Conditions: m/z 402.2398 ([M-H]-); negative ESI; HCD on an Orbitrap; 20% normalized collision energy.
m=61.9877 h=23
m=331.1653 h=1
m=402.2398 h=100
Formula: C22H33N3O4
Precursor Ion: C22H32N3O4-
Rdbe: 8
Groups: ester, amide, piperidine, pyrrolidine
Smiles: Cc1[nH]c(C(=O)N2CCC(CC(=O)N3CCCC3)CC2)c(C)c1C(=O)OC(C)C
Name: PROPAN-2-YL 2,4-DIMETHYL-5-{4-[2-OXO-2-(PYRROLIDIN-1-YL)ETHYL]PIPERIDINE-1-CARBONYL}-1H-PYRROLE-3-CARBOXYLATE
